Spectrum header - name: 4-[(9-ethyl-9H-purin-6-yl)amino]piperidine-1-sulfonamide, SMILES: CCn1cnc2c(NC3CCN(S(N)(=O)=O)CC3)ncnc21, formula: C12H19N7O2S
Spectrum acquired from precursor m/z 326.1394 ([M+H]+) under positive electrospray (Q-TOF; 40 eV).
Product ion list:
above 30% of base peak: [164.092]
5-30%: [84.082, 133.027, 164.098, 175.079, 176.083, 247.162]
below 5%: [136.065, 147.066, 165.091]
Collision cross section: 179.9
